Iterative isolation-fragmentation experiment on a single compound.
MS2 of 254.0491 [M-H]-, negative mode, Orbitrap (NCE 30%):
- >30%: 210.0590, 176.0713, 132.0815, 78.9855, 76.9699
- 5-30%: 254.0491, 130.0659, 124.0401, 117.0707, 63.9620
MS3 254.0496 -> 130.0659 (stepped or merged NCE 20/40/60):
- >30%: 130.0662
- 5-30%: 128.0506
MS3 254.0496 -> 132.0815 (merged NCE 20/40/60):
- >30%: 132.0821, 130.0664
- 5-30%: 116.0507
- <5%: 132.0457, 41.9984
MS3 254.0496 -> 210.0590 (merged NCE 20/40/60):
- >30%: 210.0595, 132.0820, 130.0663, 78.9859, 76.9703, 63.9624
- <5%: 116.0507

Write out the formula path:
C11H12NO4S- -(C2H4O4S)-> C9H8N-
C11H12NO4S- -(C2H2O4S)-> C9H10N-
C11H12NO4S- -(CO2)-> C10H12NO2S-
- Elemental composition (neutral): C11H13NO4S
- Resolved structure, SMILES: CS(=O)(=O)N1CC(CC(=O)O)c2ccccc21
